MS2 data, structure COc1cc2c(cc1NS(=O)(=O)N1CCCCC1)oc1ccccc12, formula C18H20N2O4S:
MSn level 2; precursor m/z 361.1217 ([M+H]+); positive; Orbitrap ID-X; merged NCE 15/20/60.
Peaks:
dominant:
156.0807 [C11H10N+]	212.0705 [C13H10NO2+]
intermediate:
129.0699	183.0682	184.0757 [C12H10NO+]	198.0551 [C12H8NO2+]	213.0783 [C13H11NO2+]
minor:
182.0606 [C12H8NO+]
